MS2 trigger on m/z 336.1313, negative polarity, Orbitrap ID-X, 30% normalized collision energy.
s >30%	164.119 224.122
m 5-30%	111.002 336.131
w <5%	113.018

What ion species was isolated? [M-H]-. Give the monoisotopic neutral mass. 337.1395. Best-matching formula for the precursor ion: C15H22N5S2-. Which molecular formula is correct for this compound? C15H23N5S2. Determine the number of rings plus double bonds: 7. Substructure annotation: tertiary amine, thioether, imidazole. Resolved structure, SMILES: Cc1cn2nc(NCC3(N4CCSCC4)CCCC3)sc2n1.
